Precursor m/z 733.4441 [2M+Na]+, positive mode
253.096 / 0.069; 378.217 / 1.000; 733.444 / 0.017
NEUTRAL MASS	355.2260
FORMULA	C21H29N3O2
GROUPS	lactam, urea, benzene ring, piperidine
SMILES	C1CC2(CCC2)CCN1C(=O)NC(CN1CCCC1=O)c1ccccc1
INSTRUMENT	Bruker timsTOF Pro 2
COLLISION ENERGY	20/40/60 eV combined
CCS	283.3
